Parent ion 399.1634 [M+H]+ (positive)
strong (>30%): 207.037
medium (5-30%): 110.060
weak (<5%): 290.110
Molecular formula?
C21H20F2N4O2
Number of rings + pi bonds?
13
Q: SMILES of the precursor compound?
Cc1ccc(OC2CCN(C(=O)c3c[nH]nc3-c3c(F)cccc3F)CC2)nc1
So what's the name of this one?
2-({1-[3-(2,6-difluorophenyl)-1H-pyrazole-4-carbonyl]piperidin-4-yl}oxy)-5-methylpyridine
Instrument:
Bruker timsTOF Pro 2
Collision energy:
40 eV
Collision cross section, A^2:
186.2
